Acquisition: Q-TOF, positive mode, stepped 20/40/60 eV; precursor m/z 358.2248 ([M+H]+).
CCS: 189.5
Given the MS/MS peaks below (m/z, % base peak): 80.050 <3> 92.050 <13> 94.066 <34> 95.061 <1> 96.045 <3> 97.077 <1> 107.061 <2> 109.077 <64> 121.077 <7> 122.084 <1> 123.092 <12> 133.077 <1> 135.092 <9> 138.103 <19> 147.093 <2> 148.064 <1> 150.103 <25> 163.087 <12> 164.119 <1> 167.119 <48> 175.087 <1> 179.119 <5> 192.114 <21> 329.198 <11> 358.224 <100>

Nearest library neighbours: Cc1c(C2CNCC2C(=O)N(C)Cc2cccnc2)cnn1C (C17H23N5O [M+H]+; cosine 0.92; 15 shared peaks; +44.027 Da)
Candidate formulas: C19H27N5O2 (+2.9 ppm), C14H28ClN9 (+5.3 ppm), C14H27F4N5O (+6.6 ppm), C12H32FN7S2 (+8.6 ppm), C17H26F3N5 (+9.8 ppm); 29 CHNOPSFCl formulas within 10 ppm
Candidate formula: C19H27N5O2
Product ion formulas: 192.114 C10H14N3O+, 167.119 C9H15N2O+, 150.103 C8H12N3+, 109.077 C6H9N2+, 94.066 C6H8N+
Substructure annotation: amide, methoxy, secondary amine, pyridine, pyrrolidine, pyrazole
What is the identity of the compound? (3R,4S)-4-(1,5-dimethyl-1H-pyrazol-4-yl)-N-(2-methoxyethyl)-N-[(pyridin-3-yl)methyl]pyrrolidine-3-carboxamide
Give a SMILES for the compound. COCCN(Cc1cccnc1)C(=O)C1CNCC1c1cnn(C)c1C
